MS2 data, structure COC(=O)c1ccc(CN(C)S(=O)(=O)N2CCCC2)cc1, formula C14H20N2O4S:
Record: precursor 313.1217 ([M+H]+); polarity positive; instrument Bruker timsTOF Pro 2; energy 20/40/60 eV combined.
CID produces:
strong (>30%): 121.0654 149.0604
medium (5-30%): 91.0544 163.0543
weak (<5%): 77.0391 90.0467 118.0417 313.1229
